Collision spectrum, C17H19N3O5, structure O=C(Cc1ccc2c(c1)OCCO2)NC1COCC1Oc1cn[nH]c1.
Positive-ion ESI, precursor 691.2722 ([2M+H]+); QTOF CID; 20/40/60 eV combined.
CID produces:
135.0558[2] <C7H7N2O+>
143.0820[3] <C6H11N2O2+>
149.0603[24] <C9H9O2+>
170.0927[48] <C7H12N3O2+>
346.1402[100] <C17H20N3O5+>
